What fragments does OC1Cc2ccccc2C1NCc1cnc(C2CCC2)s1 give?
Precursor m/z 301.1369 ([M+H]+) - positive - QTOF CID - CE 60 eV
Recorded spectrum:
Peak,Mass,norm. int.,Annotation
1,124.0224,100,C6H6NS+
2,118.0658,32,C8H8N+
3,91.0550,24,C7H7+
4,105.0705,18,C8H9+
5,112.0226,13,C5H6NS+
6,97.0114,13,
7,77.0394,12,C6H5+
8,70.9959,11,
9,103.0549,9,C8H7+
10,79.0552,9,C6H7+
11,135.0270,8,C8H7S+
12,115.0549,8,C9H7+
13,133.0655,7,C9H9O+
14,98.0065,7,C4H4NS+
15,80.0504,5,
16,111.0146,5,C5H5NS+
17,104.0512,5,
18,141.0490,4,C6H9N2S+
19,134.0195,4,C8H6S+
20,117.0582,3,C8H7N+
